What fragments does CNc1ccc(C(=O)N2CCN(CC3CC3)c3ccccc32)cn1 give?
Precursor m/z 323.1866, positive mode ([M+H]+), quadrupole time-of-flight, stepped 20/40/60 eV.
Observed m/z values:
80.049 (106) 107.061 (107) 108.068 (220) 132.069 (44) 133.076 (78) 135.056 (660) 137.071 (110) 212.083 (27) 251.114 (38) 267.124 (65) 323.187 (999)
Ion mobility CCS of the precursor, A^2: 184.0
